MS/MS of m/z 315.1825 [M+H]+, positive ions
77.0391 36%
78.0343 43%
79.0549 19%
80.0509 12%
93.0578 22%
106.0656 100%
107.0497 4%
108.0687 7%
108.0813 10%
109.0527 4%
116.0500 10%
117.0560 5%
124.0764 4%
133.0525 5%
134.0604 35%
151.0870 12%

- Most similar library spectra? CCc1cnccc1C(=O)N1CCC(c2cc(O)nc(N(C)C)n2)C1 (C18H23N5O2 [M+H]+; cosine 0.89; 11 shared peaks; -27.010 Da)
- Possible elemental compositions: C12H25F3N4S (+0.1 ppm), C10H22N10S (+0.8 ppm), C15H27N2O3P (-2.2 ppm), C17H22N4O2 (+3.0 ppm); 28 CHNOPSFCl formulas within 10 ppm
- Molecular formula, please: C17H22N4O2
- Functional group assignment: amide, pyridine
- Write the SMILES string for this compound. CCc1cnccc1C(=O)NC1CCC(Cc2nnc(C)o2)C1
- MS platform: Bruker timsTOF Pro 2
- Collision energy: 60 eV
- Collision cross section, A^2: 177.9
